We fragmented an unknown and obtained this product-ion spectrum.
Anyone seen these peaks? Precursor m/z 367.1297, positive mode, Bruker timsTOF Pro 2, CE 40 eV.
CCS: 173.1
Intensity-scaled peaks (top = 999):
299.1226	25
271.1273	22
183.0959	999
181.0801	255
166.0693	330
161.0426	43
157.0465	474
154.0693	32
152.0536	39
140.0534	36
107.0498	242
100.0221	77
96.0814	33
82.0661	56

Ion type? [M+H]+
Write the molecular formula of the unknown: C18H20F2N2O2S
Predicted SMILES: Cc1cnc(C2CCN(C(=O)Cc3ccc(OC(F)F)cc3)CC2)s1
